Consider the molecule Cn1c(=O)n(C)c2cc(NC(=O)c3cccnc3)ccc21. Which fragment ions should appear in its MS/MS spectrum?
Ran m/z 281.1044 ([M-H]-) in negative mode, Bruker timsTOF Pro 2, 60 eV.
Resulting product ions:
# 30-100%
145.028 173.023 188.046
# 5-30%
78.034 102.021
# 0-5%
130.041 144.020 158.033
CCS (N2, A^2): 179.1
